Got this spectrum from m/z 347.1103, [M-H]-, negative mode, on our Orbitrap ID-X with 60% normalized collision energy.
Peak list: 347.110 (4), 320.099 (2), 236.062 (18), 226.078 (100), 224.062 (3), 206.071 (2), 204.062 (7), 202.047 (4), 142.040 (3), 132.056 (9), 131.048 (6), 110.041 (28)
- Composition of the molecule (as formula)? C20H14F2N4
- Structure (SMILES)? Fc1ccc(Nc2nc3ccccc3nc2Nc2ccc(F)cc2)cc1
- Chemical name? N2,N3-bis(4-fluorophenyl)quinoxaline-2,3-diamine
